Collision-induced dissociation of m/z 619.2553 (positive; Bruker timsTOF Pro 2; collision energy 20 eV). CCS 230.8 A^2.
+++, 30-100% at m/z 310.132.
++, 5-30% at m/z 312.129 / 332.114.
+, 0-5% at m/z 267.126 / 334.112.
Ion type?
[2M+H]+
How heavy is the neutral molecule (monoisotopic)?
309.1244
Best-matching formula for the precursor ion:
C30H41Cl2N6O4+
Major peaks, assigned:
310.132 C15H21ClN3O2+
What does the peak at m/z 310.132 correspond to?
C15H21ClN3O2+
What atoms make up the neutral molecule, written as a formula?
C15H20ClN3O2
Double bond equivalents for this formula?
7
Which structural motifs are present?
amide; urea; benzene ring; aryl chloride
Structure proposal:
Cc1cccc(CC(=O)N2CCCN(C(N)=O)CC2)c1Cl
